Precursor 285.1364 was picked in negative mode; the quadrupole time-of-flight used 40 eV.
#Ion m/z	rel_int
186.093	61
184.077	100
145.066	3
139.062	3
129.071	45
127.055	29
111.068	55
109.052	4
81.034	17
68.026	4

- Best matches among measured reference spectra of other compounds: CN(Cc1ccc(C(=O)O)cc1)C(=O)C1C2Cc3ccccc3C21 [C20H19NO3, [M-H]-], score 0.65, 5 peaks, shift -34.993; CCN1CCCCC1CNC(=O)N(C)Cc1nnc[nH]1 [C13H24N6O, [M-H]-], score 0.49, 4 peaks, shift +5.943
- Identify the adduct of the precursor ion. [M-H]-
- Neutral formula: C15H18N4O2
- Which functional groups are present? amide, alcohol, benzene ring
- Give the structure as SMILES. C1(O)(C(=O)N(C)Cc2nnc[nH]2)CCc2ccccc2C1
